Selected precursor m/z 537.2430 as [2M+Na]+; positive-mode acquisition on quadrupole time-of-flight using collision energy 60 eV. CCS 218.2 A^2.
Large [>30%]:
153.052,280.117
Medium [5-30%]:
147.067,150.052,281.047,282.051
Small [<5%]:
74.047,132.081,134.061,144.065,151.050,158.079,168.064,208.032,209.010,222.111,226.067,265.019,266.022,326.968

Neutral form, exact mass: 257.1263. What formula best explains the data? C12H19NO5. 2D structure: C1CN(C(=O)COCC2CC2)C(CC(=O)O)CO1. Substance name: 2-{4-[2-(cyclopropylmethoxy)acetyl]morpholin-3-yl}acetic acid.
